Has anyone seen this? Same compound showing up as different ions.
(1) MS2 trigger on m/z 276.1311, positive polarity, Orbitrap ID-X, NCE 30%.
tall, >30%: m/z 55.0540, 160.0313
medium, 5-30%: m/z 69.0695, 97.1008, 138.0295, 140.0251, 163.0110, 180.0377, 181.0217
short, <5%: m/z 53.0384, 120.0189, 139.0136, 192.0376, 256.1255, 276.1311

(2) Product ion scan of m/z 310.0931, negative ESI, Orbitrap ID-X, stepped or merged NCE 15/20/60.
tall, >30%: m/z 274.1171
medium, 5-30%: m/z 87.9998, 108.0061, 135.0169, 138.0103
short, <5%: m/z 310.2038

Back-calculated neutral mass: 275.1238 from 276.1311 as [M+H]+; 275.1237 from 310.0931 as [M+Cl]-.
{"formula": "C12H16F3N3O", "fragments": "from the [M+Cl]- precursor, 274.1171 C12H15F3N3O-, 138.0103 C5HFN3O-, 135.0169 C4H2F3N2-", "smiles": "CC(C)C1CC(NC(=O)c2[nH]ncc2C(F)(F)F)C1"}
